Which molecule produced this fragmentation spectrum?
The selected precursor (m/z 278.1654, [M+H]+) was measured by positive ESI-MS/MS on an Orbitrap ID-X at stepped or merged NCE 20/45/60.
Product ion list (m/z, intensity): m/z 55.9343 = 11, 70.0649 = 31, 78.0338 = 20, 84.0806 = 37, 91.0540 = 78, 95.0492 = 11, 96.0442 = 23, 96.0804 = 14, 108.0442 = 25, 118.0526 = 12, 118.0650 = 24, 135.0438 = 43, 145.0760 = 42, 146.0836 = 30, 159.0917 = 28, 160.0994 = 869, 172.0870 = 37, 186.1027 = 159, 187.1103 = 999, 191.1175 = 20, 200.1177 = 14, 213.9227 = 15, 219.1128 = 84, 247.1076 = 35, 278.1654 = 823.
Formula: C18H19N3
Smiles: Cc1nc(-c2cccc(NCc3ccccc3)c2)[nH]c1C
